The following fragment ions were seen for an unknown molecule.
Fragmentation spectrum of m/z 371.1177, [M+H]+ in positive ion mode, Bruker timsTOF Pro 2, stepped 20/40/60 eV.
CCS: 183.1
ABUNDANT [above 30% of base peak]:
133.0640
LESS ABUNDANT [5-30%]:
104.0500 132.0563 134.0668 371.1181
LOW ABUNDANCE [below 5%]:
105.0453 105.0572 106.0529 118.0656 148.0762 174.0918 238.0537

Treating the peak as [M+H]+ leaves a neutral of 371.1177 - 1.0073 = 370.1104 Da.
Accurate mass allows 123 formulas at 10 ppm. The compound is C18H18N4O3S (+1.2 ppm, 12 rings plus double bonds).
Annotated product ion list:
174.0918 C11H12NO+, loss of C7H7N3O2S
148.0762 C9H10NO+, loss of C9H9N3O2S
132.0563 C7H6N3+, loss of C11H13NO3S
118.0656 C8H8N+, loss of C10H11N3O3S
104.0500 C7H6N+, loss of C11H13N3O3S
Fragmentation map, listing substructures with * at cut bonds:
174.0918 *c1ccc2c(c1)CC(C)N2C(C)=O
132.0563 *Nc1cccc2cn[nH]c12
Record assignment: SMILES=c1cc(S(=O)(=O)Nc2cccc3cn[nH]c23)cc2c1N(C(C)=O)C(C)C2; formula=C18H18N4O3S
The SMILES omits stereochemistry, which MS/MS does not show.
